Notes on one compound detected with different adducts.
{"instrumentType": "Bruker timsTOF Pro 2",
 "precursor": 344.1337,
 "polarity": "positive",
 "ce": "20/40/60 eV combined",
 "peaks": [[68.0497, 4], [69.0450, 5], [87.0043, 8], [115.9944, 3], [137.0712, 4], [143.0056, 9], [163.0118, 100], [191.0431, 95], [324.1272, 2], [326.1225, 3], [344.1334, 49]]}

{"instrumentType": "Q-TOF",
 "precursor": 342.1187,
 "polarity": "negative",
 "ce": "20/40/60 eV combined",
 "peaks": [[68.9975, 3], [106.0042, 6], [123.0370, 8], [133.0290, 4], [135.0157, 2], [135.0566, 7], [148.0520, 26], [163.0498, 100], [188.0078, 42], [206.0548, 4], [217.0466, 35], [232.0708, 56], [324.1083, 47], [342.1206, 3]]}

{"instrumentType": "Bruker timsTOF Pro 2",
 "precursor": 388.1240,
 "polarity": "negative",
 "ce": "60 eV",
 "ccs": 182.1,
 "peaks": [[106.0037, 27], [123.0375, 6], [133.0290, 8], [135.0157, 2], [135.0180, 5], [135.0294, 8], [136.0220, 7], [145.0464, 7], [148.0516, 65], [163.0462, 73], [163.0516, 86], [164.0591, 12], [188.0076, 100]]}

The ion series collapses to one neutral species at 343.1264 from 344.1337 as [M+H]+; 343.1260 from 342.1187 as [M-H]-; 343.1258 from 388.1240 as [M+HCOO]-.
Molecular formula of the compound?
C14H16F3N5O2
Top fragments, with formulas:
from the [M+HCOO]- precursor, 188.0076 C6HF3N3O-, 163.0516 C8H7N2O2-, 148.0516 C7H6N3O-, 135.0180 C4H2F3N2-
Structure, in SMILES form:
C1(O)CC(NC(=O)c2cn(CC)nc2C(F)(F)F)C1n1cccn1
Give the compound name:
1-ethyl-N-[(1S,2R,3R)-3-hydroxy-2-(1H-pyrazol-1-yl)cyclobutyl]-3-(trifluoromethyl)-1H-pyrazole-4-carboxamide
